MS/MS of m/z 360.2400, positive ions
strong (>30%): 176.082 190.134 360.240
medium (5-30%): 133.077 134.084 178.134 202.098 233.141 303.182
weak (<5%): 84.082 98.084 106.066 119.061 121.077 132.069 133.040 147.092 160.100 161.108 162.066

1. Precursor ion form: [M+H]+
2. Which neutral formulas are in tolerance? C19H29N5O2 (+1.7 ppm), C13H31F2N5O4 (-4.7 ppm), C14H29F4N5O (+5.3 ppm), C16H33N5O2S (-7.7 ppm), C17H28F3N5 (+8.5 ppm); 20 CHNOPSFCl formulas within 10 ppm
3. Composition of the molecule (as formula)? C19H29N5O2
4. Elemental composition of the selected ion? C19H30N5O2+
5. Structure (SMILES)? CN1CCN(c2ccc(CNC(=O)N3CCC4(CCOC4)C3)cn2)CC1
6. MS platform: Bruker timsTOF Pro 2
7. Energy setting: stepped 20/40/60 eV
8. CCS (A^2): 198.6
